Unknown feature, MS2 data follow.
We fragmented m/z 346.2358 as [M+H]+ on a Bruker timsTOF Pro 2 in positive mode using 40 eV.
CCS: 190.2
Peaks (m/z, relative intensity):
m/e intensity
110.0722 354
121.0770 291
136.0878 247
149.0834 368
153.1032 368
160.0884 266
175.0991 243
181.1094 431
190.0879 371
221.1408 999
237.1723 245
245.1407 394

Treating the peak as [M+H]+ leaves a neutral of 346.2358 - 1.0073 = 345.2285 Da.
Against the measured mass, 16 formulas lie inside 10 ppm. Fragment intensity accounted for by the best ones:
C19H30F3NO +1.7 ppm, 66%
C17H27N7O +2.4 ppm, 100%
C21H31NO3 -5.4 ppm, 86%
C16H31N3O5 +6.2 ppm, 74%
Fragment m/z 121.0770 (C7H9N2+) is derivable from C17H27N7O only; C21H31NO3 lacks the atoms for it.
Since C17H27N7O explains more fragment intensity than any rival, it was chosen (+2.4 ppm, RDBE 8).
Explained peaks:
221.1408 C11H17N4O+, loss of C6H11N3
190.0879 C9H10N4O+, loss of C8H18N3
181.1094 C8H13N4O+, loss of C9H15N3
149.0834 C7H9N4+, loss of C10H19N3O
110.0722 C5H8N3+, loss of C12H20N4O
What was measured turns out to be COC1CC(c2nc(C3CC3)n[nH]2)N(Cc2cn(C(C)(C)C)nn2)C1, i.e. C17H27N7O.
